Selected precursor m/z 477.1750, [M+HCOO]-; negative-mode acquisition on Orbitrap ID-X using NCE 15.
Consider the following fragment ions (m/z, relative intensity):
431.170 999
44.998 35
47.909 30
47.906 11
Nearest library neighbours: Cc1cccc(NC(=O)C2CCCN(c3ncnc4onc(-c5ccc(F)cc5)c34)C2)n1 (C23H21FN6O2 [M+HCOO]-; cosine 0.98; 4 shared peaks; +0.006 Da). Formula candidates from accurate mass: C12H21F5N10O2 (-0.3 ppm), C22H23F3N4O2 (-1.2 ppm), C21H27F3O6 (+1.9 ppm), C19H24N6O6 (+2.5 ppm), C24H26F2O5 (+4.6 ppm); 89 CHNOPSFCl formulas within 5 ppm. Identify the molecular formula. C22H23F3N4O2. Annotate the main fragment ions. 431.170 C22H22F3N4O2-. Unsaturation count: 12. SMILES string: C1CCC1c1nnc(-c2cc(C)n(CC(=O)NCc3ccccc3C(F)(F)F)c2C)o1.
